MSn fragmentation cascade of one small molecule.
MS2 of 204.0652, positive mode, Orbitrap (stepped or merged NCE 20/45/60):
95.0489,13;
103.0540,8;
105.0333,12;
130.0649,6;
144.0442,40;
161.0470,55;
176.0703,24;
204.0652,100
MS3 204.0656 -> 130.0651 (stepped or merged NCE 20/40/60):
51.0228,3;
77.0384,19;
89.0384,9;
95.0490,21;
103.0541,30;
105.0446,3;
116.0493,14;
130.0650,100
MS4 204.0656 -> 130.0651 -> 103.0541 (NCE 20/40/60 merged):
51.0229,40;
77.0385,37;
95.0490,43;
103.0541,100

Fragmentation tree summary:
C11H10NO3+ -(C2H2O3)-> C9H8N+ -(CHN)-> C8H7+
Adduct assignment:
[M+H]+
Top-ranked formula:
C11H9NO3
Structure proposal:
c1cccc(-c2cc(CC(=O)O)no2)c1
